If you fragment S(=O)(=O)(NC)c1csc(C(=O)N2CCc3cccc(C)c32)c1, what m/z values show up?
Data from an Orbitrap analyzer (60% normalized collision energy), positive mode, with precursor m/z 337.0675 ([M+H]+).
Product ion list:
low abundance (<5%)	78.0335, 81.9869, 85.0103, 117.0572, 119.0851, 133.0887, 142.0651
less abundant (5-30%)	70.9947, 96.0442, 98.9897, 112.0213, 126.9846, 132.0806, 174.9520, 203.9787
abundant (>30%)	68.0492, 82.9947
